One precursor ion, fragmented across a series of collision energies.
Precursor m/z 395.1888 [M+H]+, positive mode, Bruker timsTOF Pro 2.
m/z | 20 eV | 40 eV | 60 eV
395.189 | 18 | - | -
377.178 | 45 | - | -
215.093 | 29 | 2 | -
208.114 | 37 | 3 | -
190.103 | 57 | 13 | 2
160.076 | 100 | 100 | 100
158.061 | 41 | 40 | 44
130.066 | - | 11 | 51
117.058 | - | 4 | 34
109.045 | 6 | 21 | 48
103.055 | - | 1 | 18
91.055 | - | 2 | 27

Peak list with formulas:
377.178 C22H22FN4O+; 215.093 C11H11N4O+; 208.114 C12H15FNO+; 190.103 C12H13FN+; 160.076 C10H10NO+; 158.061 C10H8NO+; 109.045 C7H6F+; 103.055 C8H7+
Neutral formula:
C22H23FN4O2
Molecular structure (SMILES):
Cc1ccc(-n2cc(C(=O)N3CCC(O)(Cc4ccc(F)cc4)CC3)nn2)cc1
